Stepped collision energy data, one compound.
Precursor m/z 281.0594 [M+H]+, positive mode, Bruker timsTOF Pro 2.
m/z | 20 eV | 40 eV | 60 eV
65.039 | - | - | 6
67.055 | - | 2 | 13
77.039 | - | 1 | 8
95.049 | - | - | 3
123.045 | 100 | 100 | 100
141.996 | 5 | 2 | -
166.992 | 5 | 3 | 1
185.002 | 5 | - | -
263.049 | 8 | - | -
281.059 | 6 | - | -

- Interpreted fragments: 123.045 C7H7O2+, 67.055 C5H7+
- Determine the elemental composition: C12H12N2O4S
- Proposed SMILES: Cc1cc(C)c(C(=O)NCc2nc(C(=O)O)cs2)o1
